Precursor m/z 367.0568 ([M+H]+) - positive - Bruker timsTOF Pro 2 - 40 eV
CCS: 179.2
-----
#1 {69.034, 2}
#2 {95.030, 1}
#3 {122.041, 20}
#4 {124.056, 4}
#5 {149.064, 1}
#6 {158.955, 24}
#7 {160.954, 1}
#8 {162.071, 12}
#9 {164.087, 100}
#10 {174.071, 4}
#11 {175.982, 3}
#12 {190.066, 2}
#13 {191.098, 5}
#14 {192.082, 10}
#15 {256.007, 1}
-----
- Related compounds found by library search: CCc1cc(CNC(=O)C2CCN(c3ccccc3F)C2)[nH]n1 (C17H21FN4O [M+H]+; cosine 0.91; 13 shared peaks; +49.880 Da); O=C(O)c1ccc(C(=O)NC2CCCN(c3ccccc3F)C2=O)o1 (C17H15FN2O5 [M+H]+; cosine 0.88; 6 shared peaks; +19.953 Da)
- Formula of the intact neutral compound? C15H16BrFN4O
- For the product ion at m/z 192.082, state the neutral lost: C4H6BrN3
- Rings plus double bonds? 9
- Structural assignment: O=C(NCc1[nH]ncc1Br)C1CCN(c2ccccc2F)C1
